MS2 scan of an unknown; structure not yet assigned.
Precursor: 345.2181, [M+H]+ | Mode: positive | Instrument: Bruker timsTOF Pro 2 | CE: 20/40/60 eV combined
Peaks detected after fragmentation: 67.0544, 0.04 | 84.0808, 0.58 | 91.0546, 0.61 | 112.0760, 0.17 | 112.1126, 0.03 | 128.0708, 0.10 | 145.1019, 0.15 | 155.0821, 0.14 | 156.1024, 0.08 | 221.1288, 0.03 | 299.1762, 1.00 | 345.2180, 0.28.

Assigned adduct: [M+H]+. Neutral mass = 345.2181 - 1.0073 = 344.2108 Da.
Within 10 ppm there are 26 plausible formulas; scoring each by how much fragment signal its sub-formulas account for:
C20H28N2O3 +2.4 ppm, 100%
C14H29N6O2P +5.4 ppm, 100%
C13H25FN8O2 +6.9 ppm, 100%
Coverage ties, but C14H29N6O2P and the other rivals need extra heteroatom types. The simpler C20H28N2O3 is right (+2.4 ppm; RDBE 8).
Proposed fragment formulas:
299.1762 C18H23N2O2+, loss of ethanol (C2H6O)
156.1024 C8H14NO2+, loss of C12H15NO
155.0821 C7H11N2O2+, loss of C13H18O
145.1019 C11H13+, loss of C9H16N2O3
128.0708 C6H10NO2+, loss of C14H19NO
112.0760 C6H10NO+, loss of C14H19NO2
91.0546 C7H7+, loss of C13H22N2O3
84.0808 C5H10N+, loss of C15H19NO3; tetrahydropyridinium (piperidine type)
67.0544 C5H7+, loss of C15H22N2O3
The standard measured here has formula C20H28N2O3 and structure CCOC(=O)N1CCCC(C(=O)NCC2(c3ccccc3)CCC2)C1.
